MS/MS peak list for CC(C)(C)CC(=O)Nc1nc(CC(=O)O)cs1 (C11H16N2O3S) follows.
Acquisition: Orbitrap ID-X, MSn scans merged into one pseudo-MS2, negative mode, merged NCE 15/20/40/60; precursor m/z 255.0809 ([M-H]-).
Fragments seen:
> 30 %: 211.091, 139.087, 113.018. 5–30 %: 68.002, 41.014, 40.007. ≤ 5 %: 97.994, 82.017, 57.976.
